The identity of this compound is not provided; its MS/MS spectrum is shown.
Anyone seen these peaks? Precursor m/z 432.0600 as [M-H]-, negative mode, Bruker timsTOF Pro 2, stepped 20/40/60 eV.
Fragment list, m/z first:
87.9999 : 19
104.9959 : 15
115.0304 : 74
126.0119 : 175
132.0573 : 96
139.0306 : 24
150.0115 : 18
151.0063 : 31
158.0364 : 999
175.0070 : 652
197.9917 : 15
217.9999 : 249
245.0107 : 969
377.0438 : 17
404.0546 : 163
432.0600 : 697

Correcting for [M-H]-, the parent compound comes out at 432.0600 + 1.0073 = 433.0673 Da.
Taking C18H11ClF3N7O from the 292 candidates at 10 ppm (+1.6 ppm error, RDBE 15).
Major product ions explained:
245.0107 C10H5ClF3N2-, loss of C8H5N5O
175.0070 C9H4ClN2-, loss of C9H6F3N5O
Substructures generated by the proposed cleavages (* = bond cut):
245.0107 *c1cnn(-c2ccc(Cl)cc2)c1C(F)(F)F
175.0070 *c1cnn(-c2ccc(Cl)cc2)c1*
The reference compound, O=C(Nc1cccc(-n2cnnn2)c1)c1cnn(-c2ccc(Cl)cc2)c1C(F)(F)F, has the formula C18H11ClF3N7O.
